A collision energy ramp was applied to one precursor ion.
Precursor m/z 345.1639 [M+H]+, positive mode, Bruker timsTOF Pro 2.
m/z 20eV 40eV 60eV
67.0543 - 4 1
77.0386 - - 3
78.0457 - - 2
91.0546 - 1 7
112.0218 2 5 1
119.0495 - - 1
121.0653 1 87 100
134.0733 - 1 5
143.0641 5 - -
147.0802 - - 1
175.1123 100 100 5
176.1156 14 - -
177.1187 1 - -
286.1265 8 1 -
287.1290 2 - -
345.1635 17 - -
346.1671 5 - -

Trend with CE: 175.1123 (C12H15O+) dominant early, 121.0653 (C8H9O+) dominant late.
- Main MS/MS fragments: 175.1123 C12H15O+; 121.0653 C8H9O+
- Elemental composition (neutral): C19H24N2O2S
- SMILES: COc1ccc(C2(C(=O)N(C)Cc3csc(C)n3)CCCC2)cc1
